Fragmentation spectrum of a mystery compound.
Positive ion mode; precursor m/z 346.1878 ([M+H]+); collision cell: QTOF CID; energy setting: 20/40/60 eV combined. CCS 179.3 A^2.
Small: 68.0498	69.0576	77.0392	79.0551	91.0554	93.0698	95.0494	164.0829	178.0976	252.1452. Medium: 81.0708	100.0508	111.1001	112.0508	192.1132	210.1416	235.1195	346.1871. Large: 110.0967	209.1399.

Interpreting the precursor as [M+H]+ gives M = 346.1878 - 1.0073, i.e. 345.1805 Da.
Tolerance 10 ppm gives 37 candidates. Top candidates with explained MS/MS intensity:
C17H23N5O3 +1.3 ppm, 97%
C15H28N3O4P -3.5 ppm, 97%
C11H24N9O2P +4.2 ppm, 97%
The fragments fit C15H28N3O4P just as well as C17H23N5O3, but the true formula is C17H23N5O3 (+1.3 ppm, RDBE 9).
Annotated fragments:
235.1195 C11H15N4O2+, loss of C6H9NO
209.1399 C10H17N4O+, loss of C7H7NO2
192.1132 C10H14N3O+, loss of C7H10N2O2
112.0508 C4H6N3O+, loss of C13H18N2O2
110.0967 C7H12N+, loss of C10H12N4O3
100.0508 C3H6N3O+, loss of C14H18N2O2
81.0708 C6H9+, loss of C11H15N5O3
Annotated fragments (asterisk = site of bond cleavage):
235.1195 *C(=O)N1CCC(C2CC2)C1c1n[nH]c(=O)n1C
209.1399 *N1CCC(C2CC2)C1c1n[nH]c(=O)n1C
192.1132 *CCC(C1CC1)C(*)c1n[nH]c(=O)n1C
112.0508 *C(*)c1n[nH]c(=O)n1C
Assigned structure Cn1c(C2C(C3CC3)CCN2C(=O)NCCc2ccco2)n[nH]c1=O; molecular formula C17H23N5O3.
Stereo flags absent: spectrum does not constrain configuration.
